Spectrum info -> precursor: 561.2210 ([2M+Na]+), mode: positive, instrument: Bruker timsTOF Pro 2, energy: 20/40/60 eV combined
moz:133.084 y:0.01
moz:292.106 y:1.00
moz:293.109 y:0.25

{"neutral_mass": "269.1164", "formula": "C15H15N3O2", "fragments": "292.106 C15H15N3NaO2+"}
